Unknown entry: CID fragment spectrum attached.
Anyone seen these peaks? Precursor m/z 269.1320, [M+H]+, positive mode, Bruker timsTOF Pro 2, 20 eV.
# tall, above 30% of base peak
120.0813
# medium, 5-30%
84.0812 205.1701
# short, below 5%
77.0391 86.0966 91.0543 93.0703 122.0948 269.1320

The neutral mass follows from [M+H]+ as 269.1320 - 1.0073 = 268.1247 Da.
Accurate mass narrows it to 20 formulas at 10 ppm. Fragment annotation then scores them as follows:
C11H14F2N6 -0.3 ppm, 94%
C13H20N2O2S +0.7 ppm, 100%
C10H21FN2O3S -3.6 ppm, 12%
C13H17FN2O3 +9.0 ppm, 94%
Record: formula C13H20N2O2S; mass accuracy +0.7 ppm; RDBE 5; chosen by fragment support.
Assign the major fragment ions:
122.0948 C8H12N+, loss of C5H9NO2S
120.0813 C8H10N+, loss of C5H11NO2S
93.0703 C7H9+, loss of C6H12N2O2S
84.0812 C5H10N+, loss of C8H11NO2S; tetrahydropyridinium (piperidine type)
Likely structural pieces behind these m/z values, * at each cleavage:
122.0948 *Nc1ccc(C)c(C)c1
120.0813 *Nc1ccc(C)c(C)c1
84.0812 *N1CCCCC1
This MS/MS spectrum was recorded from Cc1ccc(NS(=O)(=O)N2CCCCC2)cc1C, which has the formula C13H20N2O2S.
